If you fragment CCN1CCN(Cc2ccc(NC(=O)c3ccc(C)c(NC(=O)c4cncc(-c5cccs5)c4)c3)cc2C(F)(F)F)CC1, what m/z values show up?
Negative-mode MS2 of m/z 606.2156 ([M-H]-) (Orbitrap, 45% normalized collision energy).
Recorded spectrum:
**abundant** 332.0766, 445.1839
**less abundant** 160.0224, 319.0536, 606.2131
**low abundance** 275.0644, 286.1517, 291.0592, 292.0661, 312.1318, 405.1721, 425.1781, 492.0953, 493.1057, 586.2078, 588.2040
